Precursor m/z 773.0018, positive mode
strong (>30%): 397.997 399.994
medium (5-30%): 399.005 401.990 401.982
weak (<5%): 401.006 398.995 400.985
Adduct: [2M+Na]+
Neutral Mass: 375.0074
Formula: C13H14Cl2F3NO2S
Instrument: Bruker timsTOF Pro 2
Collision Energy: stepped 20/40/60 eV
Ccs: 248.1
